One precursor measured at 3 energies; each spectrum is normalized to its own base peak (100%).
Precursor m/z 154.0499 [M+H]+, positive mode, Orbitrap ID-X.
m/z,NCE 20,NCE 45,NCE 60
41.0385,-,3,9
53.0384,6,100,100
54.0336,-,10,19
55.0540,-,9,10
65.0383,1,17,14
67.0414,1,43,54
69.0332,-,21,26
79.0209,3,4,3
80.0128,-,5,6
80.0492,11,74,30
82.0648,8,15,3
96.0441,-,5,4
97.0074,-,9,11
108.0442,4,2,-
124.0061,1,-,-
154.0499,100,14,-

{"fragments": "82.0648 C5H8N+, 80.0492 C5H6N+, 67.0414 C4H5N+, 54.0336 C3H4N+", "formula": "C7H7NO3", "smiles": "O=C(O)c1ncc(C2CC2)o1"}
